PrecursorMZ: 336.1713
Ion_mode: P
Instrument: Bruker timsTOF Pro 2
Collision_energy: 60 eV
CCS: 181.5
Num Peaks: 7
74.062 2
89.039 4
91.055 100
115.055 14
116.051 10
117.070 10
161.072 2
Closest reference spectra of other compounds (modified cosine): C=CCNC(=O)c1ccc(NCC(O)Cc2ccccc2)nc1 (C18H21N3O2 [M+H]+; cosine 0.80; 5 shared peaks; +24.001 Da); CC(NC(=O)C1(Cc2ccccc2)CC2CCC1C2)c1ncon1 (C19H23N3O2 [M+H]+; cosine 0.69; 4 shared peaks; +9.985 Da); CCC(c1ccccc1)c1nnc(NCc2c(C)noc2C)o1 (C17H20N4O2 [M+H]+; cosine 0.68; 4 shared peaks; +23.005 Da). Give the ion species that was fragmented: [M+H]+. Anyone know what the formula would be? C20H21N3O2. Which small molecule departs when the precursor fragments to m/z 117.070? C11H13N3O2. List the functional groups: nitrile, urea, benzene ring, morpholine. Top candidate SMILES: N#Cc1cccc(CNC(=O)N2CCOC(Cc3ccccc3)C2)c1.
